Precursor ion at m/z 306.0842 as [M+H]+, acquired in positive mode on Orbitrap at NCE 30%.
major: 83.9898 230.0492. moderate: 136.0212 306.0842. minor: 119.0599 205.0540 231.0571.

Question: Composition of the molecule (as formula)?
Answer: C13H15N5S2
Question: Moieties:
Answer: thioether; pyridine
Question: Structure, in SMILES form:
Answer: CCCSCc1nnc2sc(-c3ccc(C)nc3)nn12
